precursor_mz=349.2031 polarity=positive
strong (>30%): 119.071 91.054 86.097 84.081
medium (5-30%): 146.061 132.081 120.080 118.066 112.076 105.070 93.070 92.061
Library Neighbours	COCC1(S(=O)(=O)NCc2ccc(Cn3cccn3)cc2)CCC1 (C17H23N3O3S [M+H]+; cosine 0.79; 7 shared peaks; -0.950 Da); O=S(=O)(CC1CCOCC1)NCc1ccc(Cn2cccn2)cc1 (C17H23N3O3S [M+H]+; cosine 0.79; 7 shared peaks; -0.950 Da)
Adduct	[M+H]+
Formula	C21H24N4O
Fragments	119.071 C8H9N+, 91.054 C7H7+, 84.081 C5H10N+
Smiles	CN(C(=O)NCc1ccc(Cn2cnc3ccccc32)cc1)C1CCC1
Name	1-({4-[(1H-1,3-benzodiazol-1-yl)methyl]phenyl}methyl)-3-cyclobutyl-3-methylurea
Instrument	Bruker timsTOF Pro 2
Collision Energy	60 eV
Ccs	190.4
